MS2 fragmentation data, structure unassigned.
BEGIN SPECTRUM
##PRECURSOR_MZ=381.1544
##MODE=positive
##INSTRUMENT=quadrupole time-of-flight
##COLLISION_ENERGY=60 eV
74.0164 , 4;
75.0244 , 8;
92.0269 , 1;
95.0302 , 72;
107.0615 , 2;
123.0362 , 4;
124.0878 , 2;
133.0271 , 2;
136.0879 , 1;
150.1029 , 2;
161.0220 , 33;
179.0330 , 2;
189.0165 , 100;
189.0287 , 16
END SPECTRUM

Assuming [M+H]+, what neutral mass results? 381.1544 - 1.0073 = 380.1471 Da.
Against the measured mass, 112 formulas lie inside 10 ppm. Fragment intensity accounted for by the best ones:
C15H20F4N4O3 -0.1 ppm, 100%
C13H17FN10O3 +0.6 ppm, 100%
C11H19F3N10S +1.1 ppm, 100%
C10H18F2N10O4 -2.5 ppm, 100%
C18H19F3N4O2 +2.9 ppm, 100%
Fragments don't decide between C18H19F3N4O2 and C15H20F4N4O3 here. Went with C18H19F3N4O2 (+2.9 ppm, RDBE 10).
Assigned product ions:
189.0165 C8H4F3O2+, loss of C10H16N4
161.0220 C7H4F3O+, loss of C11H16N4O
Cleavage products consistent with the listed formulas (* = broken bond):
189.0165 *C(=O)c1ccc(OC(F)(F)F)cc1
161.0220 *c1ccc(OC(F)(F)F)cc1
Compound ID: 4,6-dimethyl-2-{4-[4-(trifluoromethoxy)benzoyl]piperazin-1-yl}pyrimidine; molecular formula C18H19F3N4O2; SMILES Cc1cc(C)nc(N2CCN(C(=O)c3ccc(OC(F)(F)F)cc3)CC2)n1
